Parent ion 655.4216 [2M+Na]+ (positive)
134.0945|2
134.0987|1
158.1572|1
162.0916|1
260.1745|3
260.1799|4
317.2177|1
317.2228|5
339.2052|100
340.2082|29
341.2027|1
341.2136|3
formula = C19H28N2O2
precursor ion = C38H56N4NaO4+
fragments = 339.2052 C19H28N2NaO2+
smiles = O=C(NCC1(C(C)CCO)CCC1)NC1Cc2ccccc2C1
instrument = Bruker timsTOF Pro 2
collision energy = 40 eV
ccs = 255.1
